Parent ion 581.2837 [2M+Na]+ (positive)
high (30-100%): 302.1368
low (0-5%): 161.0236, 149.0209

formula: C15H21NO4
fragments: 302.1368 C15H21NNaO4+
rdbe: 6
groups: carboxylic acid, amide, furan
smiles: Cc1cc(CNC(=O)C2CCCC2(C)C)oc1C(=O)O
instrument: Bruker timsTOF Pro 2
collision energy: 60 eV
ccs: 233.1
